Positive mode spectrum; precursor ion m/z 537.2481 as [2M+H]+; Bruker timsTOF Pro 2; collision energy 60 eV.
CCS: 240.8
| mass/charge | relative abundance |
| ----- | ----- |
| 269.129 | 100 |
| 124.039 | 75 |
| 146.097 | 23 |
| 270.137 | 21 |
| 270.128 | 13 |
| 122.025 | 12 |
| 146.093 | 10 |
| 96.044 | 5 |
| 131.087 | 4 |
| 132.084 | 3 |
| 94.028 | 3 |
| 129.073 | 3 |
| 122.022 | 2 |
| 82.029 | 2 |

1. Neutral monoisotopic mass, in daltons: 268.1212
2. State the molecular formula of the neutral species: C16H16N2O2
3. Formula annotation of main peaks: 269.129 C16H17N2O2+; 146.097 C10H12N+; 124.039 C6H6NO2+; 122.025 C6H4NO2+; 96.044 C5H6NO+
4. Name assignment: 5-(3-phenylpyrrolidine-1-carbonyl)pyridin-3-ol
5. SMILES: O=C(c1cncc(O)c1)N1CCC(c2ccccc2)C1
